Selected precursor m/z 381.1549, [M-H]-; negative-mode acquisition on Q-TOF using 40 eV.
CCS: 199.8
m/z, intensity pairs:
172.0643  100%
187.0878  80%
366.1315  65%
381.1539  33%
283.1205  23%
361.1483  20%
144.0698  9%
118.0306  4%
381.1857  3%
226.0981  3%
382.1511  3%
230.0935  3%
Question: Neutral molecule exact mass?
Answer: 382.1617
Question: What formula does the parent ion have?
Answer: C18H20F3N4O2-
Question: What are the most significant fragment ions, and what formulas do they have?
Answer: 366.1315 C17H17F3N4O2-, 361.1483 C18H19F2N4O2-, 283.1205 C15H15N4O2-, 187.0878 C11H11N2O-, 172.0643 C10H8N2O-
Question: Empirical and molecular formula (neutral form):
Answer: C18H21F3N4O2
Question: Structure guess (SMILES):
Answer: O(C)c1cccc(-c2nc(C(=O)NC3CCN(CC(F)(F)F)C3)c(C)[nH]2)c1
